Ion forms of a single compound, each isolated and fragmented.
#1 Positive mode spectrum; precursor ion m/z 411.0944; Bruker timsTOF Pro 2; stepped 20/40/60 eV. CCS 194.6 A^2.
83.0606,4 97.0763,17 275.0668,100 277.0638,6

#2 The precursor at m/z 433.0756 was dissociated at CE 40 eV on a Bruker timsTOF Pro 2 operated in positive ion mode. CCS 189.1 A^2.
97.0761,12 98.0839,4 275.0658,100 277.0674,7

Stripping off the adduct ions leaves 410.0871 from 411.0944 as [M+H]+, 410.0864 from 433.0756 as [M+Na]+.
- Determine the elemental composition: C17H16F2N4O4S
- Exercise: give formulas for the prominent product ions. from the [M+Na]+ precursor, 275.0658 C11H13F2N2O2S+, 98.0839 C5H10N2+, 97.0761 C5H9N2+
- Structure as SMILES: O=S(=O)(c1cc(F)ccc1F)N1CCN(Cc2nc(-c3ccco3)no2)CC1
